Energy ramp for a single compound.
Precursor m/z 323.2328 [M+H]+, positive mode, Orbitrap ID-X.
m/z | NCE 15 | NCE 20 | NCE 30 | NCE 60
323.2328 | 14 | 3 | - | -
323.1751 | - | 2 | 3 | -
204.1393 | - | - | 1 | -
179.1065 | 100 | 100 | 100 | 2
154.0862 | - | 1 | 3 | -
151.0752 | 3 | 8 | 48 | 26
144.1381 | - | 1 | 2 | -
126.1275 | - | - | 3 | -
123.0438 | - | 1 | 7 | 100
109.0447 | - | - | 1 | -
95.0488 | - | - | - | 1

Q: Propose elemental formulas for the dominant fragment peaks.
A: 179.1065 C11H15O2+; 151.0752 C9H11O2+
Q: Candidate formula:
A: C18H30N2O3
Q: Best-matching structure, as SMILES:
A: CCOc1ccc(CNCCCN2CCOCC2)cc1OCC
